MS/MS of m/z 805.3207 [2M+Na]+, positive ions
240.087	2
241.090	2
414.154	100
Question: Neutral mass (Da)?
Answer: 391.1644
Question: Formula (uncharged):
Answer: C21H21N5O3
Question: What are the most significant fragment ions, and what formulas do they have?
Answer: 414.154 C21H21N5NaO3+
Question: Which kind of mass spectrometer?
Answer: Bruker timsTOF Pro 2
Question: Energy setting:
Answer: 60 eV
Question: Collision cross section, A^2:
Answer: 272.7
